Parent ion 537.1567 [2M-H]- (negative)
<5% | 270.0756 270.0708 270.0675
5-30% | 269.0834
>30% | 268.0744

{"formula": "C13H16ClNO3", "instrument": "Bruker timsTOF Pro 2", "collision_energy": "20 eV", "ccs": "223.5"}
